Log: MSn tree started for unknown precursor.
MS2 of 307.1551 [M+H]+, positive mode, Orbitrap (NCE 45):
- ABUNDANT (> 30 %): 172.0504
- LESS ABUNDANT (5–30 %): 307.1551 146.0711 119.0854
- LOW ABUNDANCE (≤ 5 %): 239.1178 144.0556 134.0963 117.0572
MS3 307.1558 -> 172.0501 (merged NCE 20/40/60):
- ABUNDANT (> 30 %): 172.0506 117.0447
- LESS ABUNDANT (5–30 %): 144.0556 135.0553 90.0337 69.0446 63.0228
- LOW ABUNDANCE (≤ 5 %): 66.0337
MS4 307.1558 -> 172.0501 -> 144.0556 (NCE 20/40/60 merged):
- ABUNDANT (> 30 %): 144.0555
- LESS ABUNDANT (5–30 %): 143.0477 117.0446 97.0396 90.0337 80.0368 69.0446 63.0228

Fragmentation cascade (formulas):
C18H19N4O+ -(C9H13N)-> C9H6N3O+ -(CO)-> C8H6N3+
Formula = C18H18N4O
Smiles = Cc1cc(C)c(NC(=O)c2ccc(-n3cccn3)nc2)c(C)c1
